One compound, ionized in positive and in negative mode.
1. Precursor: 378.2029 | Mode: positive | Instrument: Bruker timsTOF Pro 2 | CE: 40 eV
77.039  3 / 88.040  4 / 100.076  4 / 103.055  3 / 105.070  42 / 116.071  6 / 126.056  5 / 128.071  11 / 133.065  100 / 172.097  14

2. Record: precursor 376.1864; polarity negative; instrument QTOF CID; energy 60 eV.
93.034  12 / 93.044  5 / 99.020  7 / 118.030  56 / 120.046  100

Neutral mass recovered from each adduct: 377.1956 from 378.2029 as [M+H]+, 377.1937 from 376.1864 as [M-H]-.
Based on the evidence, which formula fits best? C19H27N3O5. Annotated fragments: from the [M-H]- precursor, 120.046 C7H6NO-, 118.030 C7H4NO-, 99.020 C3H3N2O2-, 93.044 C5H5N2-, 93.034 C6H5O-. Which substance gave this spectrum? N-(3,4-dihydro-2H-1-benzopyran-4-yl)-2-{[2-(ethoxymethyl)morpholine-4-carbonyl]amino}acetamide. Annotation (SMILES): CCOCC1CN(C(=O)NCC(=O)NC2CCOc3ccccc32)CCO1.
